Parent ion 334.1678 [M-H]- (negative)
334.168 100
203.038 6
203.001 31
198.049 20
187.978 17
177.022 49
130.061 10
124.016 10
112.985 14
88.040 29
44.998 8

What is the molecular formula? C18H26ClN3O
Main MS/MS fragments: 203.038 C11H8ClN2-, 177.022 C9H6ClN2-
Deduced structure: CCN(CCO)CCCC(C)Nc1ccnc2cc(Cl)ccc12
Exam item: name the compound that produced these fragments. Hydroxychloroquine
Which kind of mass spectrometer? Orbitrap ID-X
CE: merged NCE 20/45/60
